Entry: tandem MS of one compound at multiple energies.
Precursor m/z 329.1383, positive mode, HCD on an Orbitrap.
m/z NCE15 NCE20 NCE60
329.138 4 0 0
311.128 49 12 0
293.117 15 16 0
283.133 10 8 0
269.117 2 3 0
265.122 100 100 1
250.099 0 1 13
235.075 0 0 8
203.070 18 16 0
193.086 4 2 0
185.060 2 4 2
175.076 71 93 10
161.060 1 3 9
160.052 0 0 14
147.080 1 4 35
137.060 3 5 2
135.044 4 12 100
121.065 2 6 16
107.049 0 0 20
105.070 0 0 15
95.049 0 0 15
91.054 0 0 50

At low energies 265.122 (C18H17O2+) dominates the spectrum; 135.044 (C8H7O2+) does so at high energies.
Q: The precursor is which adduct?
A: [M+H]+
Q: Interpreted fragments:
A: 311.128 C19H19O4+, 293.117 C19H17O3+, 283.133 C18H19O3+, 265.122 C18H17O2+, 250.099 C17H14O2+, 203.070 C12H11O3+, 175.076 C11H11O2+, 160.052 C10H8O2+
Q: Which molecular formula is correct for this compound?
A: C19H20O5
Q: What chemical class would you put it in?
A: Phenylpropanoids and polyketides > Stilbenes
Q: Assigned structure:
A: COc1ccccc1C(=O)C(CCC(=O)O)c1ccccc1OC
Q: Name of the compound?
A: 4,5-bis(2-methoxyphenyl)-5-oxopentanoic acid
